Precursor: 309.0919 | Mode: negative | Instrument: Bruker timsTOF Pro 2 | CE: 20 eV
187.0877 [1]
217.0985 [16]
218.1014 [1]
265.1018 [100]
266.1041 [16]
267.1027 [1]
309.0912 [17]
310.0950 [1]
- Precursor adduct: [M-H]-
- So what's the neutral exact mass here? 310.0987
- Formula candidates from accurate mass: C14H18N2O4S (+1.4 ppm), C7H13ClF2N10 (+3.4 ppm), C10H18N2O9 (-6.6 ppm); 55 CHNOPSFCl formulas within 10 ppm
- Formula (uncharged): C14H18N2O4S
- How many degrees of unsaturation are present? 7
- Molecular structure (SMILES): CSC1(CNC(=O)c2ccc(C(=O)O)nc2)CCOCC1
